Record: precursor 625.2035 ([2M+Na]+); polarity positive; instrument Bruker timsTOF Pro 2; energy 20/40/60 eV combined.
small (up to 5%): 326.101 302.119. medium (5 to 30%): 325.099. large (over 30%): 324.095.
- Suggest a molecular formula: C15H15N3O4
- Assign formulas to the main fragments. 324.095 C15H15N3NaO4+
